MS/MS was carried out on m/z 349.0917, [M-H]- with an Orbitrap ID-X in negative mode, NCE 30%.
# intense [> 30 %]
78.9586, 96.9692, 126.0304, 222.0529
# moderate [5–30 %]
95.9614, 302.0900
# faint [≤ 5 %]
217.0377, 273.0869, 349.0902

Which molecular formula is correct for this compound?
C11H19N4O7P
RDBE:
5
In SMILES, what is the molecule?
Cc1ncc([N+](=O)[O-])n1CC(CN1CCOCC1)OP(=O)(O)O
State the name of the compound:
Dextrorotation nimorazole phosphate ester
